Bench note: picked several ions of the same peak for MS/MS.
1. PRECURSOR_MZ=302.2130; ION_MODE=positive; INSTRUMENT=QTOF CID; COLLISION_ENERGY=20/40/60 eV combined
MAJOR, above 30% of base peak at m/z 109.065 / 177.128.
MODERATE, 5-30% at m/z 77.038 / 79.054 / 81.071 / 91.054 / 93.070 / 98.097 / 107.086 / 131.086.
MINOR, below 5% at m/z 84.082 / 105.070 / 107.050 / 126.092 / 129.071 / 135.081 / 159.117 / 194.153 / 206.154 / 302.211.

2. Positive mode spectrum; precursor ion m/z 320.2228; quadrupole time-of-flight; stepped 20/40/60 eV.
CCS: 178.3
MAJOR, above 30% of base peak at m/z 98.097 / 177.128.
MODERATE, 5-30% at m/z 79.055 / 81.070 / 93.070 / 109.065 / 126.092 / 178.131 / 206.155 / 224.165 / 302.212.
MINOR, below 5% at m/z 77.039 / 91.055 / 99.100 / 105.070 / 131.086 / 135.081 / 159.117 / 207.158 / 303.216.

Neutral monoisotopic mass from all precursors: 319.2163 from 302.2130 as [M+H-H2O]+; 319.2155 from 320.2228 as [M+H]+.
{"formula": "C19H29NO3", "fragments": "from the [M+H]+ precursor, 302.212 C19H28NO2+, 206.155 C13H20NO+, 177.128 C12H17O+, 109.065 C7H9O+, 98.097 C6H12N+", "name": "1-[2-(5-ethylfuran-2-yl)-4-methylpiperidin-1-yl]-2-(1-hydroxycyclopentyl)ethan-1-one", "smiles": "C1CCC(O)(CC(=O)N2CCC(C)CC2c2ccc(CC)o2)C1"}
